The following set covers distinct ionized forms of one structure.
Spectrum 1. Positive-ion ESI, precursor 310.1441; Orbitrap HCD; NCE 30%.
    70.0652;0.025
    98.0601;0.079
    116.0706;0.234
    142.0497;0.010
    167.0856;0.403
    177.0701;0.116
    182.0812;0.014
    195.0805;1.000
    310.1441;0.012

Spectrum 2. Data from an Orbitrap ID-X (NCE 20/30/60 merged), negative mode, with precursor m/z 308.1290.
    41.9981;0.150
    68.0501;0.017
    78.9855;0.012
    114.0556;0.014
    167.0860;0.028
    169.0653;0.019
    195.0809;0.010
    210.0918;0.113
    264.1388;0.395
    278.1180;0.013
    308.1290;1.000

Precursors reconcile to 309.1368 from 310.1441 as [M+H]+, 309.1363 from 308.1290 as [M-H]-.
{"formula": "C19H19NO3", "fragments": "from the [M+H]+ precursor, 195.0805 C14H11O+, 177.0701 C14H9+, 167.0856 C13H11+, 116.0706 C5H10NO2+, 98.0601 C5H8NO+", "smiles": "C(=O)(C1CC1c1ccc2ccccc2c1)N1CCC(C(=O)O)C1"}
